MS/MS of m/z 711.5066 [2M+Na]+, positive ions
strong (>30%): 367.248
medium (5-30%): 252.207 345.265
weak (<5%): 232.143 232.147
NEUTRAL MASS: 344.2576
FORMULA: C20H32N4O
SMILES: O=C(NC1CCCCCC1)NC1CCN(CCc2ccncc2)CC1
INSTRUMENT: Bruker timsTOF Pro 2
COLLISION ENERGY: 20/40/60 eV combined
CCS: 262.4
